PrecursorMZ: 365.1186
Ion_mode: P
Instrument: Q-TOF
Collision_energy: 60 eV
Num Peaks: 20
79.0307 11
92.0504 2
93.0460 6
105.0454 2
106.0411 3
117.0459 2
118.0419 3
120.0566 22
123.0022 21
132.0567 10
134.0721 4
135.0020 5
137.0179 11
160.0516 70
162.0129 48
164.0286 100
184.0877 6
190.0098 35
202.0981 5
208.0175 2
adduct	[M+H]+
neutral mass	364.1106
fragments	190.0098 C8H4N3OS+, 164.0286 C7H6N3S+, 162.0129 C7H4N3S+, 160.0516 C8H6N3O+, 79.0307 C4H3N2+
formula	C18H16N6OS
smiles	CCCn1c(NC(=O)c2csc(-c3ncccn3)n2)nc2ccccc21
name	N-(1-propyl-1H-1,3-benzodiazol-2-yl)-2-(pyrimidin-2-yl)-1,3-thiazole-4-carboxamide
